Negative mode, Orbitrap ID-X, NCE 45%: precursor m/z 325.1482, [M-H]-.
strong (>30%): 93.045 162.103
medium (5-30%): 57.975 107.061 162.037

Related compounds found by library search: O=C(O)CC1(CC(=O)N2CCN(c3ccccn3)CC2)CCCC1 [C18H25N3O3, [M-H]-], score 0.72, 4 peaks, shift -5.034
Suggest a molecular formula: C18H22N4S
What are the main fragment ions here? 162.103 C9H12N3-; 162.037 C9H8NS-; 107.061 C6H7N2-; 93.045 C5H5N2-; 57.975 CNS-
Annotated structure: Cc1ccc(NC(=S)N2CCN(c3ccccn3)CC2)c(C)c1
